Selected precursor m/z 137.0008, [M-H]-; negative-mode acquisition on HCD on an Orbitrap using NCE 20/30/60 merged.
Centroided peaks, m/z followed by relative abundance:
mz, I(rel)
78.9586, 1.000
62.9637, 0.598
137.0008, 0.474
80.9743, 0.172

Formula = C3H7O4P
Groups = epoxide
Smiles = C1(P(=O)(O)O)OC1C
Name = Fosfomycin
